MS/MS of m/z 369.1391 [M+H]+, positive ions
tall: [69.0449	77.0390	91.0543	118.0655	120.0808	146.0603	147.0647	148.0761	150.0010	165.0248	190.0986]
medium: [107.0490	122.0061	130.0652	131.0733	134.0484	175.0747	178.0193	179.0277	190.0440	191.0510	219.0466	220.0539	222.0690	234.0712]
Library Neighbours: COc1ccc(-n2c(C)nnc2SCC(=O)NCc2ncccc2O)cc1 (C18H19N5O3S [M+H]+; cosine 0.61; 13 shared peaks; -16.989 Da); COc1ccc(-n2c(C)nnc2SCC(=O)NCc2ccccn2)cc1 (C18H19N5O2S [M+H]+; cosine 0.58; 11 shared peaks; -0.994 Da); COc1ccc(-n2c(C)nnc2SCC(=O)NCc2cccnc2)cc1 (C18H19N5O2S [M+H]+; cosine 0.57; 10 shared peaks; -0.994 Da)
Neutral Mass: 368.1307
Candidate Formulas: C19H20N4O2S (+3.1 ppm), C16H26F2O3S2 (+7.3 ppm), C16H16N8O3 (-7.4 ppm), C15H24Cl2F2N4 (-7.6 ppm); 103 CHNOPSFCl formulas within 10 ppm
Formula: C19H20N4O2S
Rdbe: 12
Groups: amide, methoxy, thioether, benzene ring
Smiles: COc1ccc(-n2c(C)nnc2SCC(=O)Nc2ccc(C)cc2)cc1
Instrument: Bruker timsTOF Pro 2
Collision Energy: 60 eV
Ccs: 192.5
